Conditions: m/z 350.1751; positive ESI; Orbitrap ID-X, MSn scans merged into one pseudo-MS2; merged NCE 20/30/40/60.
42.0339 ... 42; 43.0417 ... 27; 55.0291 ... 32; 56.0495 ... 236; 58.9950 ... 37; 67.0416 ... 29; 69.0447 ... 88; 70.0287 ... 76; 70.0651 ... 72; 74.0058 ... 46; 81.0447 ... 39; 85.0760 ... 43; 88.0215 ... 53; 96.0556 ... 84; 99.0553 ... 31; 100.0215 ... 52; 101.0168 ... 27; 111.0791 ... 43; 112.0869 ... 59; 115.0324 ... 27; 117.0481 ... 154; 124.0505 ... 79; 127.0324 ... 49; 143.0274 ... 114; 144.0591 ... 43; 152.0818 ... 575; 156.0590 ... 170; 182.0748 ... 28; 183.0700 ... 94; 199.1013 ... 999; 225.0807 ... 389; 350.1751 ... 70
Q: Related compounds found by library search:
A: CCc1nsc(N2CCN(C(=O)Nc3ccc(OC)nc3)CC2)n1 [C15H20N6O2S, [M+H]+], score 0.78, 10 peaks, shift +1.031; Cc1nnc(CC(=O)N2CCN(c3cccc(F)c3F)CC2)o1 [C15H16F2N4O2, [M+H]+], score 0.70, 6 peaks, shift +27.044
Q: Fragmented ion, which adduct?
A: [M+H]+
Q: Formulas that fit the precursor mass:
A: C10H23F4N7S (+1.8 ppm), C15H23N7OS (-1.9 ppm), C14H27N3O5S (+2.0 ppm), C10H26F2N5O4P (-3.5 ppm); 22 CHNOPSFCl formulas within 5 ppm
Q: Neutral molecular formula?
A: C15H23N7OS
Q: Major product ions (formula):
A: 225.0807 C9H13N4OS+; 199.1013 C8H15N4S+; 183.0700 C7H11N4S+; 156.0590 C6H10N3S+; 152.0818 C7H10N3O+; 96.0556 C4H6N3+; 69.0447 C3H5N2+; 56.0495 C3H6N+
Q: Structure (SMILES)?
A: CCc1nsc(N2CCN(C(=O)Nc3cn(C)nc3CC)CC2)n1
